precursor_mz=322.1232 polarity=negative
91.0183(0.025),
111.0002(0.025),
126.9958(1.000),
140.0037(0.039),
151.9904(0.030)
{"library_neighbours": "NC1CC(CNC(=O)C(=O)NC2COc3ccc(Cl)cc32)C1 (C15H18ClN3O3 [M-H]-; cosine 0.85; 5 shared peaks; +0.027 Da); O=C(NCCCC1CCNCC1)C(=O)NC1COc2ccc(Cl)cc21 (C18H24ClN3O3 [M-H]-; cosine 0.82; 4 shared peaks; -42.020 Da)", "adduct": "[M-H]-", "formula": "C17H22ClNO3", "smiles": "O(CC1CC1)c1ccc(Cl)cc1CN1CCCC1CC(=O)O", "name": "2-(1-{[5-chloro-2-(cyclopropylmethoxy)phenyl]methyl}pyrrolidin-2-yl)acetic acid", "instrument": "Bruker timsTOF Pro 2", "collision_energy": "60 eV", "ccs": "178.8"}
